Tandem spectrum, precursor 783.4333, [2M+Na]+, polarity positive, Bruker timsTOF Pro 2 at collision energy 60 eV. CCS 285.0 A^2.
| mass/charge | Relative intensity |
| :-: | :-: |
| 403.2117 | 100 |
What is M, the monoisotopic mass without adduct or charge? 380.2212. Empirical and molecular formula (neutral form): C22H28N4O2.
